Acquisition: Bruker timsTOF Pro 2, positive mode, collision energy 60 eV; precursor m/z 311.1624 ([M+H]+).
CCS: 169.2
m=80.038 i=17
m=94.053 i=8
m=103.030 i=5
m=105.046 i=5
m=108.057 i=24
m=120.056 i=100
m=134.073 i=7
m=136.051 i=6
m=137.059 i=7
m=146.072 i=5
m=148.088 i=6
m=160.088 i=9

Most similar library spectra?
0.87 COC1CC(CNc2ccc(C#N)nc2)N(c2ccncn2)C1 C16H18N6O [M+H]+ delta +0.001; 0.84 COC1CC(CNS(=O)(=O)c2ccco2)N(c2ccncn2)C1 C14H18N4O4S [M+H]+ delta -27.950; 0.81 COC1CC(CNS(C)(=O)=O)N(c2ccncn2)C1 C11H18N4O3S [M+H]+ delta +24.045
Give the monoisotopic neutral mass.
310.1542
Formulas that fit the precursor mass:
C13H27O6P (+1.9 ppm), C16H18N6O (+2.9 ppm), C16H26N2S2 (+4.5 ppm), C11H24FN4O3P (-6.1 ppm), C13H22N6OS (-7.9 ppm); 32 CHNOPSFCl formulas within 10 ppm
What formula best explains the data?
C16H18N6O
Identity:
3-({[(2R,4R)-4-methoxy-1-(pyrimidin-4-yl)pyrrolidin-2-yl]methyl}amino)pyridine-2-carbonitrile
Enter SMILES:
C1(CNc2cccnc2C#N)CC(OC)CN1c1ccncn1
